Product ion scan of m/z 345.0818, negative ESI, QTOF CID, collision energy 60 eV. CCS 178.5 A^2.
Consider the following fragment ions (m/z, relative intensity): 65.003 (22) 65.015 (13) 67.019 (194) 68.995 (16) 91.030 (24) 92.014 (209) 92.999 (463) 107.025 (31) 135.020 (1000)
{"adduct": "[M-H]-", "formula": "C13H13F3N4O4", "smiles": "CC(C)(NC(=O)C(F)(F)F)C(=O)NCc1noc(-c2ccco2)n1"}
